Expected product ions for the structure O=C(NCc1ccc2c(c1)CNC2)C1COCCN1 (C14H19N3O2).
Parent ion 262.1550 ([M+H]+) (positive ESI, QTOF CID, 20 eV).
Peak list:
86.0601:39[C4H8NO+] 117.0596:6[C8H7N+] 132.0814:100[C9H10N+] 149.1080:54[C9H13N2+] 262.1554:29[C14H20N3O2+]
CCS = 172.2
